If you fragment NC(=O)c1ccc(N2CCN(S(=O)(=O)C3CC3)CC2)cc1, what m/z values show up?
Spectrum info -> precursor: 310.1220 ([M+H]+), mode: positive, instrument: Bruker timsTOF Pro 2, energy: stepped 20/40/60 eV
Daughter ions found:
120.082	11	C8H10N+
132.045	3	C8H6NO+
160.100	11	C10H12N2+
162.117	2	C10H14N2+
163.087	100	C9H11N2O+
205.121	29
267.116	5	C13H19N2O2S+
293.095	9	C14H17N2O3S+
310.122	52	C14H20N3O3S+
